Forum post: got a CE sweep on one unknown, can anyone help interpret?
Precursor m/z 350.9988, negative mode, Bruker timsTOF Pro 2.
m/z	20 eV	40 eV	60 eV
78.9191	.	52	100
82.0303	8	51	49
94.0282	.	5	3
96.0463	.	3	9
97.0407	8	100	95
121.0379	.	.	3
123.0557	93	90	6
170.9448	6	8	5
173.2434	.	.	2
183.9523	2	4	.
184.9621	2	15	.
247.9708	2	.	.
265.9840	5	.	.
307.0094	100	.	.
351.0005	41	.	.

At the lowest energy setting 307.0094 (C13H12BrN2O2-) is the base peak; at the highest, 78.9191 (Br-) is.
Which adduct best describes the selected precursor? [M-H]-
Formula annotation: C14H13BrN2O4
Structure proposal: O=C(O)c1coc(CN2CCOc3ccc(Br)cc3C2)n1
